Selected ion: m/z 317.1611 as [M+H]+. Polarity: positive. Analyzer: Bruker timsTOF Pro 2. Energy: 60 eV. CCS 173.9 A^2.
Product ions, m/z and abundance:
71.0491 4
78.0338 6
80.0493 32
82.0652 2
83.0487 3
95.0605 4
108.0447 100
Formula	C16H20N4O3
Smiles	Cc1cc[nH]c1C(=O)NCC1CCOC1c1nc(C2CC2)no1
